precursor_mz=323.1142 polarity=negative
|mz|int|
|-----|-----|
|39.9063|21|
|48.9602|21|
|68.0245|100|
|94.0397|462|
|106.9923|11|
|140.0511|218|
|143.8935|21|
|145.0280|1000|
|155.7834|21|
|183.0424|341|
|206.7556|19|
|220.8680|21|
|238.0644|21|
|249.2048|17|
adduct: [M-H]-
neutral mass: 324.1198
candidate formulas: C10H13FN10O2 (+2.4 ppm), C15H15F3N4O (+5.2 ppm), C7H19F3N6O3S (+7.2 ppm), C18H14F2N4 (+8.7 ppm); 52 CHNOPSFCl formulas within 10 ppm
formula: C15H15F3N4O
rdbe: 9
smiles: CC(C(=O)NC1CC1c1ccccc1C(F)(F)F)n1cncn1
instrument: Bruker timsTOF Pro 2
collision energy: 60 eV
ccs: 196.2
